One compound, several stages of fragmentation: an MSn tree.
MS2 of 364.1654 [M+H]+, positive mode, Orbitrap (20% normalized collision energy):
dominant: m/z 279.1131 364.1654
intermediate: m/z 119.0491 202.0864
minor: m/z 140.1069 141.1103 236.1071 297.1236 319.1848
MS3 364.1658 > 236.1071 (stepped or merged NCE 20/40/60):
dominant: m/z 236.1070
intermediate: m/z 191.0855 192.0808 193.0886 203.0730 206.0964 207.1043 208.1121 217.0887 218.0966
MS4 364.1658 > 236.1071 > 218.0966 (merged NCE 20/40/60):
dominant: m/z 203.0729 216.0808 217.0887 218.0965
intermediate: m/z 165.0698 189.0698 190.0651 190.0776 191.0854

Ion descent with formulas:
C21H22N3O3+ -(C5H8N2O2)-> C16H14NO+ -(H2O)-> C16H12N+
Molecular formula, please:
C21H21N3O3
SMILES:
O=C(Nc1ccc2c(c1)C(=O)NCC2)c1ccc(CN2CCCC2=O)cc1
